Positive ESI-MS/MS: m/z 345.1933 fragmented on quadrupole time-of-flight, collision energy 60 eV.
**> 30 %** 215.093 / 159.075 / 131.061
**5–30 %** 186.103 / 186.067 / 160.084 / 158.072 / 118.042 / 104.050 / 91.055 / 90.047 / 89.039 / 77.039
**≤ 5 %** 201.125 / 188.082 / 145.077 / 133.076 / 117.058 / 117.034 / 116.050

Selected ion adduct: [M+H]+. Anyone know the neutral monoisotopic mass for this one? 344.1848. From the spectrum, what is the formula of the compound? C18H24N4O3. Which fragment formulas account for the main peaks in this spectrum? 215.093 C11H11N4O+, 186.067 C10H8N3O+, 104.050 C7H6N+, 90.047 C7H6+, 89.039 C7H5+. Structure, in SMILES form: COCC1CN(C(=O)c2ccc(-n3cncn3)c(C)c2)CC(C)(C)O1.
